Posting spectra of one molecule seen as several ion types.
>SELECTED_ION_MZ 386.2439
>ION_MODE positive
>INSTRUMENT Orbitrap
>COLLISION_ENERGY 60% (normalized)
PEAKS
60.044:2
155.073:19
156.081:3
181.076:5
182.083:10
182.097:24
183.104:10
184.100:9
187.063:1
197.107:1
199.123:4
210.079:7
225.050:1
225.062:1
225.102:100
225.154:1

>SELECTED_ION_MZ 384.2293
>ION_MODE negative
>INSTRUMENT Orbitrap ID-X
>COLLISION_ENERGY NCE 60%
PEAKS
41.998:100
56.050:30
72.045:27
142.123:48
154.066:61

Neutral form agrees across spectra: 385.2366 from 386.2439 as [M+H]+; 385.2366 from 384.2293 as [M-H]-.
formula: C22H31N3O3
fragments: from the [M+H]+ precursor, 225.102 C14H13N2O+, 183.104 C13H13N+, 182.097 C13H12N+, 182.083 C12H10N2+, 155.073 C11H9N+
smiles: CC(NC(=O)NC(CO)CC(O)C(C)(C)C)c1ccc(-c2ccncc2)cc1
